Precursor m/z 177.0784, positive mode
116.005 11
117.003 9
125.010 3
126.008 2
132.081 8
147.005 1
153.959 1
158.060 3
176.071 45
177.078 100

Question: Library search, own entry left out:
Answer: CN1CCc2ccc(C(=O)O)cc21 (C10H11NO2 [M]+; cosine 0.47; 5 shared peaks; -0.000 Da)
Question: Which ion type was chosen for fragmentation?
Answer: [M]+
Question: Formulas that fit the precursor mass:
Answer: C10H11NO2 (-0.2 ppm), C5H12ClN5 (+4.7 ppm)
Question: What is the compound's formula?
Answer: C10H11NO2
Question: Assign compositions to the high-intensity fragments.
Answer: 176.071 C10H10NO2+, 158.060 C10H8NO+, 132.081 C9H10N+
Question: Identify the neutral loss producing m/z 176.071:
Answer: H
Question: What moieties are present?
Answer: carboxylic acid; aniline nitrogen; benzene ring
Question: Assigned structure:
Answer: CN1CCc2cc(C(=O)O)ccc21
Question: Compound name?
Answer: 1-Methylindoline-5-carboxylic acid
Question: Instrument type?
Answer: Orbitrap ID-X
Question: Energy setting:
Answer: 20% (normalized)
